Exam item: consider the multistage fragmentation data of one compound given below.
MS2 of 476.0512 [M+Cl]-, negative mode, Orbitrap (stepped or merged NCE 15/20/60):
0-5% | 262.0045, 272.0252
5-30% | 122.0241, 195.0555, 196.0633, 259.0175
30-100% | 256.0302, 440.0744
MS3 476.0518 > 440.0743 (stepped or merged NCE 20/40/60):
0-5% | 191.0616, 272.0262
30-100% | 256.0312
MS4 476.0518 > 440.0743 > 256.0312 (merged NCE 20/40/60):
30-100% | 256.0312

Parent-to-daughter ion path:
C21H19ClN3O4S2- -(ClH)-> C21H18N3O4S2- -(C8H10NO2S)-> C13H8N2O2S-
1. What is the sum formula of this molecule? C21H19N3O4S2
2. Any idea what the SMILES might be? Cc1ccc(C)c(NS(=O)(=O)c2ccc(NC3=NS(=O)(=O)c4ccccc43)cc2)c1
